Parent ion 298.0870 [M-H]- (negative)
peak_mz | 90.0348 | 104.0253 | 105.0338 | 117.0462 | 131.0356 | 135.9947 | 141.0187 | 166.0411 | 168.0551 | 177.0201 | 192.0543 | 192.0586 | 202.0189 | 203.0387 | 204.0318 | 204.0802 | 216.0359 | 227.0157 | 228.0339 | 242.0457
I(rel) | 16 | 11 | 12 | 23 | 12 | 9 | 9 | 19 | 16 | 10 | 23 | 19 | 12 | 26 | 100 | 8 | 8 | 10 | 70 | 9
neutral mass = 299.0938
formula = C15H14ClN5
fragments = 202.0189 C10H5ClN3-; 168.0551 C10H6N3-; 166.0411 C10H4N3-
groups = benzene ring, pyrazole, pyrimidine, aryl chloride
smiles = CCn1cc(Nc2ccnc(-c3cccc(Cl)c3)n2)cn1
instrument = Bruker timsTOF Pro 2
collision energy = 60 eV
ccs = 169.7
